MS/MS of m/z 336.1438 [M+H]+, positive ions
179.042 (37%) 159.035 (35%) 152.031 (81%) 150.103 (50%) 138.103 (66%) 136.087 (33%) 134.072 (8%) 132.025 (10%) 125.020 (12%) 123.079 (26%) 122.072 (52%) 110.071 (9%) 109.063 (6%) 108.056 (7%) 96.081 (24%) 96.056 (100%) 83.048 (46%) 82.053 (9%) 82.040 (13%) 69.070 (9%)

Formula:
C16H16F3N5
Groups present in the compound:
aniline nitrogen, nitrile, benzene ring, trifluoromethyl
Translate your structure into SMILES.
N#Cc1ccc(C(F)(F)F)c(NCc2nnc3n2CCCCC3)c1
MS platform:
Bruker timsTOF Pro 2
Collision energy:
60 eV
CCS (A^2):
175.7
